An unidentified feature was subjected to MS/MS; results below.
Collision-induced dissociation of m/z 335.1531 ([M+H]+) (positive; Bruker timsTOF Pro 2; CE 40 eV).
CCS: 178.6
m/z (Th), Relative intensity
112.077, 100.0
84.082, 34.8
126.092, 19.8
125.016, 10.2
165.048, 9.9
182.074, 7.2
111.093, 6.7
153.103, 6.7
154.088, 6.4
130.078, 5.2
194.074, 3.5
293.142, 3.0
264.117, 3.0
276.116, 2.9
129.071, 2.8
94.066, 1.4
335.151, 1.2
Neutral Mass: 334.1448
Precursor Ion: C18H24ClN2O2+
Fragments: 126.092 C7H12NO+, 112.077 C6H10NO+, 84.082 C5H10N+
Diagnostic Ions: 125.016 = chlorobenzyl, 84.082 = tetrahydropyridinium (piperidine type)
Formula: C18H23ClN2O2
Rdbe: 8
Groups: amide; benzene ring; piperidine; aryl chloride
Smiles: CC(=O)N1CCCC(C(=O)N2CC(Cc3ccccc3Cl)C2)C1
